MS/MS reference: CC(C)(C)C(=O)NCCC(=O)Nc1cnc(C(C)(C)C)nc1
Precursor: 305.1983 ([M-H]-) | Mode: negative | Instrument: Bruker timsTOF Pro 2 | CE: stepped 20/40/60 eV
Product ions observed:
# m/z (Th),Relative intensity,Ion
100.077,2,C5H10NO-
134.072,6,C7H8N3-
135.080,16,
150.104,100,C8H12N3-
204.115,8,C11H14N3O-
305.199,91,C16H25N4O2-
